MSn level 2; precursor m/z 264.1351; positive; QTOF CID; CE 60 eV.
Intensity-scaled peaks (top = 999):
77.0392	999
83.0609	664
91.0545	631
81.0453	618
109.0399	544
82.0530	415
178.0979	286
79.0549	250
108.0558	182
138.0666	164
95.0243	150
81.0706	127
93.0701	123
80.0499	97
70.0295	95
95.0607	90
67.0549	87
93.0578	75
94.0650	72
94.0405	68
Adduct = [M+H]+
Formula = C13H17N3O3
Fragments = 178.0979 C9H12N3O+, 109.0399 C5H5N2O+, 91.0545 C7H7+, 83.0609 C4H7N2+, 82.0530 C4H6N2+, 81.0453 C4H5N2+, 79.0549 C6H7+, 77.0392 C6H5+
Name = rac-(3R,4R)-4-cyclopropyl-1-(1-methyl-1H-imidazole-5-carbonyl)pyrrolidine-3-carboxylic acid
Smiles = C1CC1C1CN(C(=O)c2cncn2C)CC1C(=O)O
